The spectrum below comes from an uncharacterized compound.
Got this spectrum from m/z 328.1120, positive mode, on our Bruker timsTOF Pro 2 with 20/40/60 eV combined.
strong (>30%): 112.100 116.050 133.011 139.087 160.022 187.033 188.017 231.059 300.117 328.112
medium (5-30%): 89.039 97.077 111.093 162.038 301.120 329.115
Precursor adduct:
[M+H]+
Q: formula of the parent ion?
C17H18N3O2S+
Peak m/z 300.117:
C16H18N3OS+
Give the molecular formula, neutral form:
C17H17N3O2S
Rings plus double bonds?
11
SMILES:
O=C(c1nc(-c2ccccc2)cs1)N1CCN(C2CC2)C(=O)C1
